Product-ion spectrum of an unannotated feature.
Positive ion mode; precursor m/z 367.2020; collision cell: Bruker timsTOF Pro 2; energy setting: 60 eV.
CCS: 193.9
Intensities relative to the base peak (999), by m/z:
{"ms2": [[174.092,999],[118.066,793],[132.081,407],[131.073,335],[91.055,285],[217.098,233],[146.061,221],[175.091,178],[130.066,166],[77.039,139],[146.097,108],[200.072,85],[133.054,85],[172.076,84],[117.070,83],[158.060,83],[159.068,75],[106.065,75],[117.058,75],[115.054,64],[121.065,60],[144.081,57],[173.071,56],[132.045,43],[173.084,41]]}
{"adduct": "[M+H]+", "formula": "C22H26N2O3", "smiles": "CCC(C)c1ccccc1OCC(=O)N1CCCc2c(C(N)=O)cccc21", "name": "1-{2-[2-(butan-2-yl)phenoxy]acetyl}-1,2,3,4-tetrahydroquinoline-5-carboxamide"}
